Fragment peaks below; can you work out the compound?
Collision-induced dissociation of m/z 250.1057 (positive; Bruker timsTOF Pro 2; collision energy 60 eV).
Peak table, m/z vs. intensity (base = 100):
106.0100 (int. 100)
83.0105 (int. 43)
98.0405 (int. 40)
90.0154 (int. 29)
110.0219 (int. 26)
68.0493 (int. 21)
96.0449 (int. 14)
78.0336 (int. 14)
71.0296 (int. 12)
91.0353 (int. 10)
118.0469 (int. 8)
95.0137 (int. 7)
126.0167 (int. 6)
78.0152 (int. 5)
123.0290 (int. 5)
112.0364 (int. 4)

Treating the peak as [M+H-H2O]+ leaves a neutral of 250.1057 + 17.0033 = 267.1090 Da.
14 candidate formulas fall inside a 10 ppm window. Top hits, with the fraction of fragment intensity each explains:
C14H18FNOS -1.2 ppm, 55%
C11H16F3NO3 +2.8 ppm, 100%
C11H19F2NO2S -5.5 ppm, 84%
C9H21N3O2S2 +5.5 ppm, 60%
C14H15F2NO2 +7.1 ppm, 75%
Annotation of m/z 83.0105 as C2H2F3+ requires C11H16F3NO3; C11H19F2NO2S cannot supply it.
Assigned: C11H16F3NO3; ppm error +2.8; rings + double bonds 3.
Proposed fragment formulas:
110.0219 C3H3F3N+, loss of C8H12O2
106.0100 C3H2F2NO+, loss of C8H13FO
96.0449 C5H6NO+, loss of C6H9F3O
90.0154 C3H2F2N+, loss of C8H13FO2
83.0105 C2H2F3+, loss of C9H13NO2
78.0336 C5H4N+, loss of C6H11F3O2
68.0493 C4H6N+, loss of C7H9F3O2
Matched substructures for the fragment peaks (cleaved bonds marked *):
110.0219 *CN(*)CC(F)(F)F
96.0449 *C(=O)N(*)CCCC
83.0105 *CC(F)(F)F
68.0493 *N(*)CCCC
It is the C11H16F3NO3 compound drawn as CCCCN(CC(F)(F)F)C(=O)C1CC1C(=O)O.
